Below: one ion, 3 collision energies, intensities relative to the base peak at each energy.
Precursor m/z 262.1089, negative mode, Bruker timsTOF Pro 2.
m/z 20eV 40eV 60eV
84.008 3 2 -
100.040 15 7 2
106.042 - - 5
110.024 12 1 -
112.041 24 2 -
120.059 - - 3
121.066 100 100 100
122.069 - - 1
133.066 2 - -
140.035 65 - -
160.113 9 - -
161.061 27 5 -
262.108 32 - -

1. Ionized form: [M-H]-
2. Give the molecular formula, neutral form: C14H17NO4
3. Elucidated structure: Cc1ccc(C)c(OCC(=O)NC2(C(=O)O)CC2)c1
